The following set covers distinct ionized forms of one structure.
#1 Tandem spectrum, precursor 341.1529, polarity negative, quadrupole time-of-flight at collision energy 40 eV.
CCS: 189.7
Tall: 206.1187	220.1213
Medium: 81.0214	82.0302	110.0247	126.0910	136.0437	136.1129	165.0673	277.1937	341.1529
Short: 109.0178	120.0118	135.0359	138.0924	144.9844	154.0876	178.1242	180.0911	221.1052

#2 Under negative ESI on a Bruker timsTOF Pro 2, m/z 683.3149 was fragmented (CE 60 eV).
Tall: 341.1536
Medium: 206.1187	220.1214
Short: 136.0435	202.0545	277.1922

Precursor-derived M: 342.1602 from 341.1529 as [M-H]-; 342.1611 from 683.3149 as [2M-H]-.
{"formula": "C16H26N2O4S", "fragments": "from the [2M-H]- precursor, 341.1536 C16H25N2O4S-, 206.1187 C12H16NO2-, 202.0545 C8H12NO3S-", "smiles": "CC1CCCCC1NC(=O)c1ccc(S(=O)(=O)NC(C)(C)C)o1"}
